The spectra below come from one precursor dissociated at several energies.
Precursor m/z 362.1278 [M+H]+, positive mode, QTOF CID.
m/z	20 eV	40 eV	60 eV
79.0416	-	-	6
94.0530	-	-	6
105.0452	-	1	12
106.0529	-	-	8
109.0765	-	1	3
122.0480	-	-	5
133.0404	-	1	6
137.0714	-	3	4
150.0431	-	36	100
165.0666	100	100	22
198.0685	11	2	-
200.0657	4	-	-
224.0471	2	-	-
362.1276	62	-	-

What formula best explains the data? C18H20ClN3O3
Q: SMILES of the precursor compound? COc1ncc(C)cc1NC(=O)N1CCOC(c2ccc(Cl)cc2)C1
